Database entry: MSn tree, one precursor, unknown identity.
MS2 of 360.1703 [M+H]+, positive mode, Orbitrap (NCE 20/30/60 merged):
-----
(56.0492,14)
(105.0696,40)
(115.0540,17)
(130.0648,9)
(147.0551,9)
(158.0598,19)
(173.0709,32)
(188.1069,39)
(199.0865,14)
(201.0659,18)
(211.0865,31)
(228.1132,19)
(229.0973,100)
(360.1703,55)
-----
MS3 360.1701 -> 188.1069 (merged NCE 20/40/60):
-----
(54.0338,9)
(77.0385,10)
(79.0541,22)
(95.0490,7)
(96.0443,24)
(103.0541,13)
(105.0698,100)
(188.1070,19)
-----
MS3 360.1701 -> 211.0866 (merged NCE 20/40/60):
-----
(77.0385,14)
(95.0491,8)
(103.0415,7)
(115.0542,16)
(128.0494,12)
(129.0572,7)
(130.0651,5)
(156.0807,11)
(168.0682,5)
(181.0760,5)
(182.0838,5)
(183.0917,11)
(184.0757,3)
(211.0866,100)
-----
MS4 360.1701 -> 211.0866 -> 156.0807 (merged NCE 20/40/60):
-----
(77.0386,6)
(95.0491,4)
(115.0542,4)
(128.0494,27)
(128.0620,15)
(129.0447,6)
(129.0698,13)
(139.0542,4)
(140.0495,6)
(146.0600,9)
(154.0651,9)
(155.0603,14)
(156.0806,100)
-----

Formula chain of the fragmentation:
C22H22N3O2+ -(C10H8N2O)-> C12H14NO+
C22H22N3O2+ -(C9H11NO)-> C13H11N2O+ -(C2HNO)-> C11H10N+
1. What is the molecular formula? C22H21N3O2
2. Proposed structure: Cc1ccccc1CC(=O)N1CC(n2nc(-c3ccccc3)ccc2=O)C1
